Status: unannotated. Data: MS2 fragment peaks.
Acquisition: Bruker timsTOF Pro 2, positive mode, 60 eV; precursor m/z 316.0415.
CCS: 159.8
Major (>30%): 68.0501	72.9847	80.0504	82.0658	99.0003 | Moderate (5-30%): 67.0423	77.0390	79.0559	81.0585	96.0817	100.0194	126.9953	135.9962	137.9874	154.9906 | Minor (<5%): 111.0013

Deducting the [M+H]+ adduct from the precursor gives 316.0415 - 1.0073 = 315.0342 Da.
Accurate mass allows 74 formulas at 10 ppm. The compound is C13H14ClNO4S (+3.2 ppm, 7 rings plus double bonds).
Fragments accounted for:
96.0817 C6H10N+, loss of C7H5ClO4S
82.0658 C5H8N+, loss of C8H7ClO4S
80.0504 C5H6N+, loss of C8H9ClO4S
68.0501 C4H6N+, loss of C9H9ClO4S
67.0423 C4H5N+, loss of C9H10ClO4S
Structural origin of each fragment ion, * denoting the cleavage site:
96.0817 *N(CC=C)C1CC1
68.0501 *CN(*)C1CC1
67.0423 *CN(*)C1CC1
With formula C13H14ClNO4S, the structure that explains the spectrum is C(=C)CN(C1CC1)S(=O)(=O)c1cc(Cl)ccc1C(=O)O.
